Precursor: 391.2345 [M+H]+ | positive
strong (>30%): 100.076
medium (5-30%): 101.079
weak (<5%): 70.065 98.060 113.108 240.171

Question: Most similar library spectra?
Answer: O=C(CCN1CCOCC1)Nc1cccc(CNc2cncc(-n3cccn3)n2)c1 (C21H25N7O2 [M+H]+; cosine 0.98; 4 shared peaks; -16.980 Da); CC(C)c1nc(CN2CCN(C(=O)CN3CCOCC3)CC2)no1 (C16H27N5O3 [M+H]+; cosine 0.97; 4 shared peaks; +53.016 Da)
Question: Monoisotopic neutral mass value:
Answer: 390.2267
Question: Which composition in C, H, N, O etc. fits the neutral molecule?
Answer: C20H30N4O4
Question: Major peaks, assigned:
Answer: 100.076 C5H10NO+; 98.060 C5H8NO+
Question: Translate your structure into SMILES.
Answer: COc1ccc(NC(=O)C(C)N2CCN(C(=O)CN3CCOCC3)CC2)cc1
Question: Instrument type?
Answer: Bruker timsTOF Pro 2
Question: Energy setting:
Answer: 40 eV
Question: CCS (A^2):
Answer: 185.9
